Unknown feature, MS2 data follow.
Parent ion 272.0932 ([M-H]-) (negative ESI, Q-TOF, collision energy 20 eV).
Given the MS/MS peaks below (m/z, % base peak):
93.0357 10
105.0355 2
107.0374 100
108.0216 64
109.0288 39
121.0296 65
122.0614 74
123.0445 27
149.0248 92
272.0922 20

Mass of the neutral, [M-H]- basis: 272.0932 + 1.0073 = 273.1005 Da
We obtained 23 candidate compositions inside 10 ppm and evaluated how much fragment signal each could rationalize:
C8H15N7O2S -1.2 ppm, 100%
C15H15NO4 +1.3 ppm, 100%
C12H16FNO5 -2.8 ppm, 100%
Equal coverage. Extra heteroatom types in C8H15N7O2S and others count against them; C15H15NO4 stands (+1.3 ppm, RDBE 9).
Consistent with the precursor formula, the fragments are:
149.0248 C8H5O3-, loss of C7H9NO
123.0445 C7H7O2-, loss of C8H7NO2
122.0614 C7H8NO-, loss of C8H6O3
121.0296 C7H5O2-, loss of C8H9NO2
109.0288 C6H5O2-, loss of C9H9NO2
108.0216 C6H4O2-, loss of C9H10NO2
107.0374 C6H5NO-, loss of C9H9O3
Fragment-to-structure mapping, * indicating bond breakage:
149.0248 *C(=O)COc1ccccc1O
123.0445 *COc1ccccc1O
122.0614 *Nc1ccccc1OC
121.0296 *COc1ccccc1O
All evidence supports C15H15NO4 with the connectivity COc1ccccc1NC(=O)COc1ccccc1O.
